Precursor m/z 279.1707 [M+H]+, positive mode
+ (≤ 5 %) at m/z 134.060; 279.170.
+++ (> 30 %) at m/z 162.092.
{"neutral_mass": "278.1630", "formula": "C15H22N2O3", "name": "(2S)-2-hydroxy-3-methyl-N-[(2R,3S)-2-(pyridin-4-yl)oxan-3-yl]butanamide", "smiles": "CC(C)C(O)C(=O)NC1CCCOC1c1ccncc1", "instrument": "Bruker timsTOF Pro 2", "collision_energy": "20 eV", "ccs": "167.8"}
